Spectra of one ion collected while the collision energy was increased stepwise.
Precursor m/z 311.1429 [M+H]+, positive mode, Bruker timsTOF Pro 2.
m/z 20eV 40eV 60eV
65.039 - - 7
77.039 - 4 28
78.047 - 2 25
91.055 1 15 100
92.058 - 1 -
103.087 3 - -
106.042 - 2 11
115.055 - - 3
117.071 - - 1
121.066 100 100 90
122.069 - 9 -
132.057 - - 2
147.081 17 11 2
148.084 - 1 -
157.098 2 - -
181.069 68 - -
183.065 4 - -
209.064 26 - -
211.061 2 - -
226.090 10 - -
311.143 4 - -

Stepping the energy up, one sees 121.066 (C8H9O+) lose its lead to 91.055 (C7H7+).
{"fragments": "209.064 C11H13O2S+, 181.069 C10H13OS+, 121.066 C8H9O+, 106.042 C7H6O+, 91.055 C7H7+, 78.047 C6H6+, 77.039 C6H5+", "formula": "C15H22N2O3S", "smiles": "COc1cccc(CSC(C)C(=O)NC(=O)NC(C)C)c1"}
